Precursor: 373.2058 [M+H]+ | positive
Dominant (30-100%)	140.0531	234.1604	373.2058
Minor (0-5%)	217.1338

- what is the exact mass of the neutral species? 372.1984
- Candidate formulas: C20H28N4OS (+0.4 ppm), C14H31Cl2FN6 (+3.7 ppm), C13H33N4O4PS (+6.7 ppm), C16H30F2O7 (+6.9 ppm), C17H29ClF4N2 (+8.0 ppm); 59 CHNOPSFCl formulas within 10 ppm
- Identify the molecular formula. C20H28N4OS
- What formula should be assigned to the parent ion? C20H29N4OS+
- Structure, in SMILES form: Cc1cnc(C(C)(C)NC(=O)c2cccc(CN3CCN(C)CC3)c2)s1
- Instrument: Bruker timsTOF Pro 2
- Collision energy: 20 eV
- CCS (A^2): 202.1
